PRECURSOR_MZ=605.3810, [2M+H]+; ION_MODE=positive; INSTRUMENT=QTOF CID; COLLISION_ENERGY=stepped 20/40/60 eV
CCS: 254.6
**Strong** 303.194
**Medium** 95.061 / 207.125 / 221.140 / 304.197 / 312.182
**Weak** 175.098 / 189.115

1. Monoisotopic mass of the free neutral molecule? 302.1855
2. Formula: C15H22N6O
3. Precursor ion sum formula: C30H45N12O2+
4. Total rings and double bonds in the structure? 8
5. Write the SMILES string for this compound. COC1CC(c2nc(C3CC3)n[nH]2)N(Cc2cncn2C)C1
6. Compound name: 3-cyclopropyl-5-[(2S,4R)-4-methoxy-1-[(1-methyl-1H-imidazol-5-yl)methyl]pyrrolidin-2-yl]-1H-1,2,4-triazole
